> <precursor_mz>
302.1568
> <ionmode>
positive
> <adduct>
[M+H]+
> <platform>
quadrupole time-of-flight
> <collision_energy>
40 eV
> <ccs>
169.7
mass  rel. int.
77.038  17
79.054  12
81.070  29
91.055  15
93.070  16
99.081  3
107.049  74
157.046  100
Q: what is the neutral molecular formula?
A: C15H21F2NO3
Q: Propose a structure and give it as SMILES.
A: C(NC1(CCO)CCOCC1)c1ccc(OC(F)F)cc1
